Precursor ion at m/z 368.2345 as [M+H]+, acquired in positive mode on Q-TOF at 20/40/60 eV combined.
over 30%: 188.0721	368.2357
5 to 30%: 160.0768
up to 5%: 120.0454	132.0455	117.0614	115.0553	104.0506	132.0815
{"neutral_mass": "367.2260", "formula": "C22H29N3O2", "fragments": "188.0721 C11H10NO2+, 160.0768 C10H10NO+", "smiles": "O=C(c1ccc(N2CCCC2=O)cc1)N1CCC2C(CCCN2C2CC2)C1"}
